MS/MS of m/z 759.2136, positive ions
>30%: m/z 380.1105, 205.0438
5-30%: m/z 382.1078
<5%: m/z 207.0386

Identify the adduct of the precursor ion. [2M+H]+. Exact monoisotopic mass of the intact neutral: 379.1024. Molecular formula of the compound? C17H21N3O3S2. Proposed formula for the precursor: C34H43N6O6S4+. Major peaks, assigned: 205.0438 C10H9N2OS+. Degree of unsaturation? 9. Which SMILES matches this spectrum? CCOC(=O)C1CSCCN1C(=O)c1cc(C)n(-c2nccs2)c1C. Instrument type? Bruker timsTOF Pro 2. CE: 20 eV. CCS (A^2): 267.5.
